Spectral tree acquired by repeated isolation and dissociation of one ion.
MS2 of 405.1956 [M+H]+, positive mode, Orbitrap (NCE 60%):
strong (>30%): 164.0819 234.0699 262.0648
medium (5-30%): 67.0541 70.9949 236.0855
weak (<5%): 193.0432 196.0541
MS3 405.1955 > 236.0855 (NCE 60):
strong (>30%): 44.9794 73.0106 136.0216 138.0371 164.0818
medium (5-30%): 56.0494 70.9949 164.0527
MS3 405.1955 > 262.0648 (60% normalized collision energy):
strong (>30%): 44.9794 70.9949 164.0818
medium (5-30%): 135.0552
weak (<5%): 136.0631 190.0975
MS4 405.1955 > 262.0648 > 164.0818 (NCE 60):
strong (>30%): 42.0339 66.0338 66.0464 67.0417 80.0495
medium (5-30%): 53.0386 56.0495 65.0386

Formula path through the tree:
C20H29N4O3S+ -(C9H15NO2)-> C11H14N3OS+
C20H29N4O3S+ -(C8H17NO)-> C12H12N3O2S+
Q: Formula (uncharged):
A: C20H28N4O3S
Q: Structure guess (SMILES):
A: Cc1nc(-c2c(C)c(C)nn(C)c2=O)sc1C(=O)NCC(O)C1CCCCC1
